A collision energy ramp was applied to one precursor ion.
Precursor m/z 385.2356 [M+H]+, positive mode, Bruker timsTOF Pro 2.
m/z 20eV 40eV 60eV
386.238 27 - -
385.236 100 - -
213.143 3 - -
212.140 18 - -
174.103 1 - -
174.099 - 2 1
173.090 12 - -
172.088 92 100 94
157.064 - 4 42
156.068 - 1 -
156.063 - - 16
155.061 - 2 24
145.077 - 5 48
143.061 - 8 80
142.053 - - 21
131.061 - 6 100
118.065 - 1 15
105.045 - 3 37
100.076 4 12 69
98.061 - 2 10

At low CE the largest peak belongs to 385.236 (C20H29N6O2+); by high CE, 131.061 (C8H7N2+) is largest.
Fragments: 212.140 C10H18N3O2+; 172.088 C10H10N3+; 155.061 C10H7N2+; 145.077 C9H9N2+; 143.061 C9H7N2+; 142.053 C9H6N2+; 131.061 C8H7N2+; 105.045 C6H5N2+
Formula: C20H28N6O2
Smiles: Cn1cc(CN2CCN(C(=O)CN3CCOCC3)CC2)c(-c2cccnc2)n1
